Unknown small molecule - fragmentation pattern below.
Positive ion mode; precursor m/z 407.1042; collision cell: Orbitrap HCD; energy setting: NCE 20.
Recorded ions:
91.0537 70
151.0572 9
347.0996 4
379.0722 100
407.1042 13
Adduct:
[M+H]+
Composition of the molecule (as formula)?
C20H17F3N2O2S
Proposed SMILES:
CC[S+]([O-])c1nc(-c2cccc(OCc3ccccc3)c2)cc(C(F)(F)F)n1
What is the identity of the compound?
BETP
